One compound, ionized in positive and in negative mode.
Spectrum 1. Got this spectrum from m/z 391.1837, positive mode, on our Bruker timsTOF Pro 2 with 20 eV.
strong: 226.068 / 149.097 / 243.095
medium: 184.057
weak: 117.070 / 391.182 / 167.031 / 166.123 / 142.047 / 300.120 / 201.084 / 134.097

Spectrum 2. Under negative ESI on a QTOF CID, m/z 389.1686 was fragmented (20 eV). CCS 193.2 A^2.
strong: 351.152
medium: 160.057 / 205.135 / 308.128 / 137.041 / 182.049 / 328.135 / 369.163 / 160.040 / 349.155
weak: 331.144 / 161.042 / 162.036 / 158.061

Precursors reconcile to 390.1764 from 391.1837 as [M+H]+, 390.1759 from 389.1686 as [M-H]-.
- Best-fit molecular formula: C21H24F2N2O3
- Can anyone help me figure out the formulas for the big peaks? from the [M+H]+ precursor, 243.095 C11H13F2N2O2+, 226.068 C11H10F2NO2+, 184.057 C9H8F2NO+, 149.097 C10H13O+, 117.070 C9H9+
- Annotated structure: COCC(C)(NC(=O)CC(NC(C)=O)c1c(F)cccc1F)c1ccccc1
- Name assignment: 3-(2,6-difluorophenyl)-3-acetamido-N-(1-methoxy-2-phenylpropan-2-yl)propanamide
